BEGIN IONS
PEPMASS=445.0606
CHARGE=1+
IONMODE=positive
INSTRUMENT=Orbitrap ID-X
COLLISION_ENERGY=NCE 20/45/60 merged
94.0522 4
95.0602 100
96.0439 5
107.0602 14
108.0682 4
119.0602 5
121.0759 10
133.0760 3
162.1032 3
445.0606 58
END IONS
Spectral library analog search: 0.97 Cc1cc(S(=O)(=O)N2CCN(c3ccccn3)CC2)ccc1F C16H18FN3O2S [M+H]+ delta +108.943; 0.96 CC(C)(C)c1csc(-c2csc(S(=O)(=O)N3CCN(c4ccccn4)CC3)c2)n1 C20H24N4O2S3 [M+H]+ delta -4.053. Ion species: [M+H]+. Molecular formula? C17H15F3N4O3S2. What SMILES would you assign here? O=S(=O)(c1ccc(-c2cc(C(F)(F)F)on2)s1)N1CCN(c2ccccn2)CC1. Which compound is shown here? 1-(PYRIDIN-2-YL)-4-({5-[5-(TRIFLUOROMETHYL)-1,2-OXAZOL-3-YL]THIOPHEN-2-YL}SULFONYL)PIPERAZINE.
